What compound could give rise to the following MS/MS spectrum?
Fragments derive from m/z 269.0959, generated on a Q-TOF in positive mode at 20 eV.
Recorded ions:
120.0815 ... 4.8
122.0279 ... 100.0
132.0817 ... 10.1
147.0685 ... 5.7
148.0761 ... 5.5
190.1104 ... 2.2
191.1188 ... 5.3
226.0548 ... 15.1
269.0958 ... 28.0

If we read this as [M+H]+, the neutral should be 269.0959 - 1.0073 = 268.0886 Da.
Neutral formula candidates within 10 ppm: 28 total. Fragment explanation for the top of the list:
C12H16N2O3S +1.7 ppm, 100%
C8H15F2N4O2P -5.4 ppm, 100%
C10H13FN6S -7.5 ppm, 100%
Fragments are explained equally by C12H16N2O3S and C10H13FN6S; identified formula C12H16N2O3S (+1.7 ppm, RDBE 6).
Major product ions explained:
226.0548 C10H12NO3S+, loss of C2H5N
191.1188 C11H15N2O+, loss of CH2O2S
148.0761 C9H10NO+, loss of C3H7NO2S
147.0685 C9H9NO+, loss of C3H8NO2S
132.0817 C9H10N+, loss of C3H7NO3S
122.0279 C3H8NO2S+, loss of C9H9NO
120.0815 C8H10N+, loss of C4H7NO3S
Fragment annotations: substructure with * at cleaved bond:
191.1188 *N(C)CC(=O)N1CCc2ccccc21
148.0761 *C(=O)N1CCc2ccccc21
147.0685 *C(=O)N1CCc2ccccc21
122.0279 *CN(C)S(C)(=O)=O
The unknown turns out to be N-[2-(2,3-dihydro-1H-indol-1-yl)-2-oxoethyl]-N-methylmethanesulfonamide; its formula is C12H16N2O3S and its SMILES is CN(CC(=O)N1CCc2ccccc21)S(C)(=O)=O.
